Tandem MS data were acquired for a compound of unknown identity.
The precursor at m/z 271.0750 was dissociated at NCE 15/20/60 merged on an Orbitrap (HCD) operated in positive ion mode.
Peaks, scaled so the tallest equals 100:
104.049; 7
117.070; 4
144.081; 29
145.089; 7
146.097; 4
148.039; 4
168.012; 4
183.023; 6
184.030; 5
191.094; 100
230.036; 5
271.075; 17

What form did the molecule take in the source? [M+H]+
Neutral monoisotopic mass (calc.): 270.0674
Formula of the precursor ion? C11H15N2O4S+
Which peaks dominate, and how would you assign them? 191.094 C11H13NO2+; 183.023 C7H7N2O2S+; 145.089 C10H11N+; 144.081 C10H10N+; 104.049 C7H6N+
Composition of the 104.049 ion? C7H6N+
What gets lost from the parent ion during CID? C4H8O2 (C4H8O2) to 183.023
Predicted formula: C11H14N2O4S
In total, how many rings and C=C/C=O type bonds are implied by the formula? 6
List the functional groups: carboxylic acid; aniline nitrogen; sulfonamide; benzene ring
Structure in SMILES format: C=CCN(C)c1ccc(S(N)(=O)=O)cc1C(=O)O
